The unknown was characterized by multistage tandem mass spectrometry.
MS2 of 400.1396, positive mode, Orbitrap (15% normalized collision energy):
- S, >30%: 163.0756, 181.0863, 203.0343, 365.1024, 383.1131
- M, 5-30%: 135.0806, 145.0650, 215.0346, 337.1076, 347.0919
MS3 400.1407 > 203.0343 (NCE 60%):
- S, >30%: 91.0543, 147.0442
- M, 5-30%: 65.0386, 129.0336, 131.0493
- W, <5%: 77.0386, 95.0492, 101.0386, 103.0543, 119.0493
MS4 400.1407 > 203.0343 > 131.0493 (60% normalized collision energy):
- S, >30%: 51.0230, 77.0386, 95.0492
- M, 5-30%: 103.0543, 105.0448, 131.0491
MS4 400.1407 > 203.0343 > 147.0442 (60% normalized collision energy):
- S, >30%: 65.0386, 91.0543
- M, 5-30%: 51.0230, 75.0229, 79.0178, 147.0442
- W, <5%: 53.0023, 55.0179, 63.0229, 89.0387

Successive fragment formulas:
C21H22NO7+ -(C10H15NO3)-> C11H7O4+ -(C2O3)-> C9H7O+
C21H22NO7+ -(C10H15NO3)-> C11H7O4+ -(C2O2)-> C9H7O2+
Q: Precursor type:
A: [M+NH4]+
Q: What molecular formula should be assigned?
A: C21H18O7
Q: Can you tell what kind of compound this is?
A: Furanocoumarins
Q: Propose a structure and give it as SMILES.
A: c12occc1cc1ccc(=O)oc1c2OCC1OC1(C)CC1C=C(C)C(=O)O1
Q: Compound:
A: 2',3'-Epoxyindicolactone
